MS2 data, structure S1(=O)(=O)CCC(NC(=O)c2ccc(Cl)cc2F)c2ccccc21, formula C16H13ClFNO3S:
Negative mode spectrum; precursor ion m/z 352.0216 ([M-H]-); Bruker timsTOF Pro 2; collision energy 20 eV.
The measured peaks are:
strong (>30%): 141.0019 222.0231 352.0224
medium (5-30%): 128.9919 158.0622
